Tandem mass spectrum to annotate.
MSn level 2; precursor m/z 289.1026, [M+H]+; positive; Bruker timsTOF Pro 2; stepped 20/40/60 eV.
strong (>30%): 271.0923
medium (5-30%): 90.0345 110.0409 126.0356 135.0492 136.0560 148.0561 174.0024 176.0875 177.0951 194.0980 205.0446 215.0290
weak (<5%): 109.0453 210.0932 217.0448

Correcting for [M+H]+, the parent compound comes out at 289.1026 - 1.0073 = 288.0953 Da.
Of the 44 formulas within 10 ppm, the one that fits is C12H17FN2O3S (+3.2 ppm, RDBE 5).
Given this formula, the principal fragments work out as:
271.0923 C12H16FN2O2S+, loss of water (H2O)
215.0290 C8H8FN2O2S+, loss of C4H10O
205.0446 C7H10FN2O2S+, loss of C5H8O
194.0980 C11H13FNO+, loss of CH5NO2S
176.0875 C11H11FN+, loss of CH7NO3S
174.0024 C6H5FNO2S+, loss of C6H13NO
148.0561 C9H7FN+, loss of C3H11NO3S
136.0560 C8H7FN+, loss of C4H11NO3S
110.0409 C6H5FN+, loss of C6H13NO3S
Substructures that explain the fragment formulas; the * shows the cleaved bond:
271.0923 *C1CCCC1Nc1ccc(S(=O)(=O)NC)cc1F
215.0290 *C(*)Nc1ccc(S(=O)(=O)NC)cc1F
205.0446 *Nc1ccc(S(=O)(=O)NC)cc1F
194.0980 *c1ccc(NC2CCCC2O)c(F)c1
Spectrum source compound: CNS(=O)(=O)c1ccc(NC2CCCC2O)c(F)c1, C12H17FN2O3S.
